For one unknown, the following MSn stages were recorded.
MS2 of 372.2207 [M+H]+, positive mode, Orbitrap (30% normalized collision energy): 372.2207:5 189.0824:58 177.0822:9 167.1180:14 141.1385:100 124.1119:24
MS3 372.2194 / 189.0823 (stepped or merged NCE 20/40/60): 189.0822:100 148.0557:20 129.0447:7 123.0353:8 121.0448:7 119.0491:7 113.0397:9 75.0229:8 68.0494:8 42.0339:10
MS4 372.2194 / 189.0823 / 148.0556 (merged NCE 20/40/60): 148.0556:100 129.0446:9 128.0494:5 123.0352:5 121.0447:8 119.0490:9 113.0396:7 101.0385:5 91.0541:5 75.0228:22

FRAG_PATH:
C20H27FN5O+, minus C9H17N3O gives C11H10FN2+, minus C2H3N gives C9H7FN+
{"formula": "C20H26FN5O", "smiles": "Cc1nn(-c2ccc(F)cc2)cc1CNC(=O)NC1CCN2CCCCC12"}
